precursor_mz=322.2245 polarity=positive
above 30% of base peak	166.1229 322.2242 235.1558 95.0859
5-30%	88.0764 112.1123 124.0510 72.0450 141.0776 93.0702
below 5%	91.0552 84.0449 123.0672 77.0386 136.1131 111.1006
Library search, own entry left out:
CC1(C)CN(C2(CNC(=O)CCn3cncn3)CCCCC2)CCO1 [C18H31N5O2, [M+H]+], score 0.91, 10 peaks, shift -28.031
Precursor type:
[M+H]+
Elemental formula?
C16H27N5O2
Major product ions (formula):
235.1558 C12H19N4O+, 166.1229 C10H16NO+, 95.0859 C7H11+
Deduced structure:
C(=O)(CCn1cncn1)NCC1(N2CCOCC2)CCCCC1
Title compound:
N-{[1-(morpholin-4-yl)cyclohexyl]methyl}-3-(1H-1,2,4-triazol-1-yl)propanamide
Instrument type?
Bruker timsTOF Pro 2
Which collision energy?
stepped 20/40/60 eV
CCS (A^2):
170.4
